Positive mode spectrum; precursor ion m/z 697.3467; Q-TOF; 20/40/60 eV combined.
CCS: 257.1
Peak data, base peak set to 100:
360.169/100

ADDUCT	[2M+Na]+
FORMULA	C20H23N3O2
